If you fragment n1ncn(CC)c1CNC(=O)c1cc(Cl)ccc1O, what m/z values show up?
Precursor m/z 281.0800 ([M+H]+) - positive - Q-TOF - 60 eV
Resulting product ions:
pk 70.040 93 [C2H4N3+]
pk 72.984 33
pk 98.072 73 [C4H8N3+]
pk 99.000 100 [C5H4Cl+]
pk 110.072 33 [C5H8N3+]
pk 126.996 32 [C6H4ClO+]
pk 154.990 35 [C7H4ClO2+]
CCS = 165.2
